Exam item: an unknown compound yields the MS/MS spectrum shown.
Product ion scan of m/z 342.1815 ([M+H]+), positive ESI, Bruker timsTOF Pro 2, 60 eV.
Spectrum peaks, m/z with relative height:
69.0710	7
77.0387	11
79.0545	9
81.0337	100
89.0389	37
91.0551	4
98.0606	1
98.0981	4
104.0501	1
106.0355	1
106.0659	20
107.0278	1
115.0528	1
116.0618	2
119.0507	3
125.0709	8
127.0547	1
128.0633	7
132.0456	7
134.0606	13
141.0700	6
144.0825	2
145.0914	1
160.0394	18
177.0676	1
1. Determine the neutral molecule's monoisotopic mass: 341.1739
2. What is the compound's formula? C19H23N3O3
3. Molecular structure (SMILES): O=C(NCc1cccc(C(=O)NCc2ccco2)c1)NCC1CCC1
